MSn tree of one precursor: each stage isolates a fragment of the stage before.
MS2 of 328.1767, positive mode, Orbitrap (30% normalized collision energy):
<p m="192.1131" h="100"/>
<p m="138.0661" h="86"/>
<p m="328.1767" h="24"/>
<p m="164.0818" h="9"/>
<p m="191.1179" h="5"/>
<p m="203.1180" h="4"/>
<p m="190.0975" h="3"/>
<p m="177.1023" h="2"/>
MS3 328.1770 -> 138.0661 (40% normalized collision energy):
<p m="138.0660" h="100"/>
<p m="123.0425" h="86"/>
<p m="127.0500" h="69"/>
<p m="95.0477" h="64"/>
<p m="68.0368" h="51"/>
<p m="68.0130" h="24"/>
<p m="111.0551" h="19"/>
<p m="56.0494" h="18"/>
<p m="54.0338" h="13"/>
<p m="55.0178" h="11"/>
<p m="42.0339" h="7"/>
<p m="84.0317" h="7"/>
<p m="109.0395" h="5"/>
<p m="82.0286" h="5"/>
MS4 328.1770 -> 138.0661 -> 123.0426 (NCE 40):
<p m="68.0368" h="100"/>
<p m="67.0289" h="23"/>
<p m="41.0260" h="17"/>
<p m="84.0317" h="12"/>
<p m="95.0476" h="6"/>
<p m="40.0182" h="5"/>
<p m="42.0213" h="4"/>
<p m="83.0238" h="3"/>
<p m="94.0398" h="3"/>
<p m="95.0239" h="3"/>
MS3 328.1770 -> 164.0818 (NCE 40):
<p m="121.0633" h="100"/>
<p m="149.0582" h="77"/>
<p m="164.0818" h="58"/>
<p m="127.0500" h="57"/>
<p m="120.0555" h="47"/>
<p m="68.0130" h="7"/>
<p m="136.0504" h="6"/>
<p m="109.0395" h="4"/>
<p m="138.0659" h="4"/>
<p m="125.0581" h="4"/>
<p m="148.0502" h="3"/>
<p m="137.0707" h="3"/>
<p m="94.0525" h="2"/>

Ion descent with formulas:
C17H22N5O2+ -(C11H14N2O)-> C6H8N3O+ -(CH3)-> C5H5N3O+
C17H22N5O2+ -(C9H12N2O)-> C8H10N3O+
Give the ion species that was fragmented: [M+H]+. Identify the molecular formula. C17H21N5O2. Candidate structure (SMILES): O(C)c1cnc(N2CCC(COc3ccc(C4CC4)nn3)C2)nc1. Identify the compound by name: 3-cyclopropyl-6-{[1-(5-methoxypyrimidin-2-yl)pyrrolidin-3-yl]methoxy}pyridazine.
